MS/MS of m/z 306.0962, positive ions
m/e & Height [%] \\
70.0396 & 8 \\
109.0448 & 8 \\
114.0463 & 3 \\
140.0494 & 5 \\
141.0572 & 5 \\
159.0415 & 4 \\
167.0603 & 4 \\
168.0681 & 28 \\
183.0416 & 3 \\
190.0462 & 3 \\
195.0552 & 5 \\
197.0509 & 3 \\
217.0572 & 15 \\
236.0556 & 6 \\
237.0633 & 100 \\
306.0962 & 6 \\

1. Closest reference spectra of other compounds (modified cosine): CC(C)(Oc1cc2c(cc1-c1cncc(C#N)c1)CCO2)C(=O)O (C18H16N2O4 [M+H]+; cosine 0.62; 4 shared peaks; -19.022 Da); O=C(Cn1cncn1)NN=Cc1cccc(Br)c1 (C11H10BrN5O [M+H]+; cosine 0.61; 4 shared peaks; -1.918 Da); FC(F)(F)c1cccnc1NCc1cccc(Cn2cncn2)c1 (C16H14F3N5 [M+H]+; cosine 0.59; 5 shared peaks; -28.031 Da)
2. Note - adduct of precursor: [M+H]+
3. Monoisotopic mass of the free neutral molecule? 305.0888
4. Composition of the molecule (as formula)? C14H10F3N5
5. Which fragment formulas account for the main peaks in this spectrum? 237.0633 C12H8F3N2+, 217.0572 C12H7F2N2+, 70.0396 C2H4N3+
6. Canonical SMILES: FC(F)(F)c1cccc(-n2cccc2C=Nn2cnnc2)c1
7. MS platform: Orbitrap ID-X, MSn scans merged into one pseudo-MS2
8. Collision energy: merged NCE 15/20/40/60
